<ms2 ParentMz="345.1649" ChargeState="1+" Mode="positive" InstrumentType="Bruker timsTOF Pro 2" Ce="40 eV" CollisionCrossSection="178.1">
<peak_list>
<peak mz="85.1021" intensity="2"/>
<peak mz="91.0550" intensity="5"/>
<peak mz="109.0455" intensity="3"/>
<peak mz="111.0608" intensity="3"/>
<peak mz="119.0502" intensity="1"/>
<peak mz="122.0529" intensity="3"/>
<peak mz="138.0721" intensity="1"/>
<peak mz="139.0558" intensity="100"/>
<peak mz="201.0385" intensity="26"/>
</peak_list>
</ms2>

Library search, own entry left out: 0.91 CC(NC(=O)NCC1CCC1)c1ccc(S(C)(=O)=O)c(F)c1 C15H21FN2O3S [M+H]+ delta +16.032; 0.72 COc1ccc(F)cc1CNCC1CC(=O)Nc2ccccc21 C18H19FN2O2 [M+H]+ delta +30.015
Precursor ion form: [M+H]+
What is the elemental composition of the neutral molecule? C16H25FN2O3S
Write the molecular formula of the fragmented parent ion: C16H26FN2O3S+
Best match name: 1-[1-(3-fluoro-4-methanesulfonylphenyl)ethyl]-3-(3-methylpentan-3-yl)urea
Structure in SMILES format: CCC(C)(CC)NC(=O)NC(C)c1ccc(S(C)(=O)=O)c(F)c1
